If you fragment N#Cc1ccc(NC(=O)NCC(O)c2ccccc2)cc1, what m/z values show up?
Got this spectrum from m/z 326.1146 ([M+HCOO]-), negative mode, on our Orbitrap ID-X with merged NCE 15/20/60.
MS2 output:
strong (>30%): 117.046 [C7H5N2-] 162.056 [C9H8NO2-]
medium (5-30%): 41.998 [CNO-] 280.109 [C16H14N3O2-]
